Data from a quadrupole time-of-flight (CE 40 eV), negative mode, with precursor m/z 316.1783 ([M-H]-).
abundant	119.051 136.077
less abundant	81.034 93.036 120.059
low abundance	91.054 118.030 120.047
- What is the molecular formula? C16H23N5O2
- Enter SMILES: CC(NC(=O)Nc1ccn(CCN(C)C)n1)c1cccc(O)c1
